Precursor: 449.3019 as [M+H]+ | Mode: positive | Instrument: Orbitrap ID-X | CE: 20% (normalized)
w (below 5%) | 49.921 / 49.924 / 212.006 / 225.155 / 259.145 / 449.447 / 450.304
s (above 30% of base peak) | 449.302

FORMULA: C26H36N6O
PRECURSOR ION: C26H37N6O+
